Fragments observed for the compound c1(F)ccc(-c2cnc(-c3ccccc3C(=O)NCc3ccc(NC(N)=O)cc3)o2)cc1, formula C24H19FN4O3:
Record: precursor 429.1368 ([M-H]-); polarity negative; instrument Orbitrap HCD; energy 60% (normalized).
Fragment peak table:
|mz|Rel. Int. [%]|Ion|
|-----|-----|-----|
|281.0727|12|C16H10FN2O2-|
|238.0671|14|C15H9FNO-|
|237.0827|15|C15H10FN2-|
|185.0350|12|C10H5N2O2-|
|158.0480|16|C9H6N2O-|
|157.0401|24|C9H5N2O-|
|41.9981|100|CNO-|
